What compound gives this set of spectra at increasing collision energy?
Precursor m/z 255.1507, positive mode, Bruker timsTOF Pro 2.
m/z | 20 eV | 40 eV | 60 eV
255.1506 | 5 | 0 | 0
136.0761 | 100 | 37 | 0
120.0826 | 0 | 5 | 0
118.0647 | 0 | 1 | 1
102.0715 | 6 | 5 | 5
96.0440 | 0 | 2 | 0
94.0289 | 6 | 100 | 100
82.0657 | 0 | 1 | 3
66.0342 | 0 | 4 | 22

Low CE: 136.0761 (C8H10NO+) most intense. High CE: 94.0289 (C5H4NO+) most intense.
{"adduct": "[M+H]+", "formula": "C13H19FN2O2", "smiles": "CC(C)n1cccc1C(=O)N1CC(F)CC1CO", "name": "[(2S,4S)-4-fluoro-1-[1-(propan-2-yl)-1H-pyrrole-2-carbonyl]pyrrolidin-2-yl]methanol"}
